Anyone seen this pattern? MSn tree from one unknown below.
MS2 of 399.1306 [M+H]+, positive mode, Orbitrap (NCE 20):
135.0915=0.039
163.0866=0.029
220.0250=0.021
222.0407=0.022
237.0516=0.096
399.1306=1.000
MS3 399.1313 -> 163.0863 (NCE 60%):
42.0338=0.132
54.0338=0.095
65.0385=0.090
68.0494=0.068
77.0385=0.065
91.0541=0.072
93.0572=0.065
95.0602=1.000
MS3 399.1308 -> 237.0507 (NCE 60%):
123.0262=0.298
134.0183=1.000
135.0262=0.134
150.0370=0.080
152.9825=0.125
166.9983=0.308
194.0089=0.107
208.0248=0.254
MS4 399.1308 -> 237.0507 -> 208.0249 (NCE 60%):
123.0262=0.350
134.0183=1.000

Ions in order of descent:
C20H23N4OS2+ -(C11H12N2S2)-> C9H11N2O+
C20H23N4OS2+ -(C9H10N2O)-> C11H13N2S2+ -(CH3N)-> C10H10NS2+
Give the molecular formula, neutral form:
C20H22N4OS2
Please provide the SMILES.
Cc1nc(-c2cc3c(s2)CCN(C(=O)C2CCc4cnn(C)c4C2)C3)cs1
